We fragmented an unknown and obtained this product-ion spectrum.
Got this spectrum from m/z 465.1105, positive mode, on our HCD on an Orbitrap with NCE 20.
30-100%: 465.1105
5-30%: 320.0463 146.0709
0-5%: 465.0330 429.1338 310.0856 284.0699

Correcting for [M+H]+, the parent compound comes out at 465.1105 - 1.0073 = 464.1032 Da.
Neutral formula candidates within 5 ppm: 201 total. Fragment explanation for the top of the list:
C22H18Cl2N8 +0.2 ppm, 100%
C19H21ClN6O4S -0.3 ppm, 100%
C14H19Cl2F5N8 +0.5 ppm, 94%
C18H23Cl2FN4O5 +0.6 ppm, 100%
C17H15ClF2N10O2 -0.8 ppm, 100%
Result: C22H18Cl2N8 (+0.2 ppm, RDBE 17). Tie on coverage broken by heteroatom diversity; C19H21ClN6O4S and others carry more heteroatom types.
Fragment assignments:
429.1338 C22H18ClN8+, loss of hydrogen chloride (ClH)
320.0463 C14H12Cl2N5+, loss of C8H7N3
310.0856 C16H13ClN5+, loss of C6H6ClN3
146.0709 C8H8N3+, loss of C14H11Cl2N5
Parts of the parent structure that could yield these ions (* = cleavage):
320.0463 *Nc1ncc(-c2ncc(C)[nH]2)c(-c2ccc(Cl)cc2Cl)n1
146.0709 *CCNc1ccc(C#N)cn1
The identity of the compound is Cc1cnc(-c2cnc(NCCNc3ccc(C#N)cn3)nc2-c2ccc(Cl)cc2Cl)[nH]1, formula C22H18Cl2N8.
